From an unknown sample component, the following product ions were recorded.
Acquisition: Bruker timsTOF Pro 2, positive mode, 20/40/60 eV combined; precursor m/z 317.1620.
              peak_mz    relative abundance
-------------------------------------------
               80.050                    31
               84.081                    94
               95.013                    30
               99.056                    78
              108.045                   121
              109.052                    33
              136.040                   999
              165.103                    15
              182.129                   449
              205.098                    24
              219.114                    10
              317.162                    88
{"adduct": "[M+H]+", "formula": "C16H20N4O3", "smiles": "Cc1nc(O)ccc1C(=O)NC1CCCC1Oc1cnn(C)c1"}
